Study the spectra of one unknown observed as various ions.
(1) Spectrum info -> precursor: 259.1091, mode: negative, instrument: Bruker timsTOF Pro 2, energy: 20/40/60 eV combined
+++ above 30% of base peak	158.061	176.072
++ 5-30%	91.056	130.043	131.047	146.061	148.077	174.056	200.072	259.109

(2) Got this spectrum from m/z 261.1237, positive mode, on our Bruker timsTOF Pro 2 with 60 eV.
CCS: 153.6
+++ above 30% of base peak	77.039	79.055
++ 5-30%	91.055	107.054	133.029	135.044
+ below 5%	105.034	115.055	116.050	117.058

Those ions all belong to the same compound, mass 260.1164 from 259.1091 as [M-H]-; 260.1164 from 261.1237 as [M+H]+.
Q: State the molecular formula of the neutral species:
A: C14H16N2O3
Q: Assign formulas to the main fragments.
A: from the [M+H]+ precursor, 135.044 C8H7O2+; 133.029 C8H5O2+; 91.055 C7H7+; 79.055 C6H7+; 77.039 C6H5+
Q: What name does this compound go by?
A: 2-{[(3,5-dimethyl-1,2-oxazol-4-yl)(methyl)amino]methyl}benzoic acid
Q: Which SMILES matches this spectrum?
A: Cc1noc(C)c1N(C)Cc1ccccc1C(=O)O
